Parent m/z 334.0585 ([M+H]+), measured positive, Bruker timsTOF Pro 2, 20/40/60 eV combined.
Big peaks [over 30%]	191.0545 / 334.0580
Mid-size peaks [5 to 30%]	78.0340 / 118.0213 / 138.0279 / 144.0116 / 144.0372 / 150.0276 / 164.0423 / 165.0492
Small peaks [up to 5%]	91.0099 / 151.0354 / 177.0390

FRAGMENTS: 191.0545 C6H6F3N4+; 164.0423 C5H5F3N3+; 150.0276 C4H3F3N3+; 138.0279 C3H3F3N3+; 118.0213 C3H2F2N3+
FORMULA: C11H10F3N5O2S
RDBE: 8
GROUPS: sulfonamide, pyridine, trifluoromethyl
SMILES: O=S(=O)(c1cccnc1)N1CCn2c(nnc2C(F)(F)F)C1
